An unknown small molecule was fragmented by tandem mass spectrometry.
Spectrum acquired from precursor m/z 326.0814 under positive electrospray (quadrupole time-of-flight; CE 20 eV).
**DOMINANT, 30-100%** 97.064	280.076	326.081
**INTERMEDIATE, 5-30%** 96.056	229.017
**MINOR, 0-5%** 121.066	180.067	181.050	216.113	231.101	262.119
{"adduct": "[M+H]+", "formula": "C13H15N3O5S", "smiles": "c1c(CC(=O)O)ccc(OC)c1S(=O)(=O)Nc1cnn(C)c1"}
